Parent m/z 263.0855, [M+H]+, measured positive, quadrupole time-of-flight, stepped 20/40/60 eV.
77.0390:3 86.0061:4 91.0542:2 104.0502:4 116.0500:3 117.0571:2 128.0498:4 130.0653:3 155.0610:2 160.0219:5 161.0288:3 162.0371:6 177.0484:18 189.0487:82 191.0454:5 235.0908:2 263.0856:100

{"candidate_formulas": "C7H13F3N2O5 (+2.2 ppm), C13H14N2O2S (+2.4 ppm), C8H9F3N6O (-2.9 ppm), C9H14N2O7 (-7.2 ppm); 33 CHNOPSFCl formulas within 10 ppm", "formula": "C13H14N2O2S", "groups": "amide; benzene ring", "smiles": "CCOCC(=O)Nc1cc(-c2ccccc2)ns1", "name": "2-ethoxy-N-(3-phenyl-1,2-thiazol-5-yl)acetamide"}
